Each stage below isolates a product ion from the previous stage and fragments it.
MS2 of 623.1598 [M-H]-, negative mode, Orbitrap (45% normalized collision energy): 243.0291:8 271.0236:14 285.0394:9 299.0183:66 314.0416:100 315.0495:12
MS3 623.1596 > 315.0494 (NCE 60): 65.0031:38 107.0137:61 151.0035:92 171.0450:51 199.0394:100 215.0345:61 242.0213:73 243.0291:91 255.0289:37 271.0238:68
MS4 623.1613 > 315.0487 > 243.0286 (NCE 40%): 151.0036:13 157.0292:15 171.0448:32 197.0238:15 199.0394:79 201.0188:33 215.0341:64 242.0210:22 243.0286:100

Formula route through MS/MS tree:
C28H31O16- -(C12H20O9)-> C16H11O7-
formula	C28H32O16
smiles	COc1cc(-c2oc3cc(O)cc(O)c3c(=O)c2OC2OC(CO)C(O)C(O)C2OC2OC(C)C(O)C(O)C2O)ccc1O
name	Isorhamnetin 3-neohesperidoside
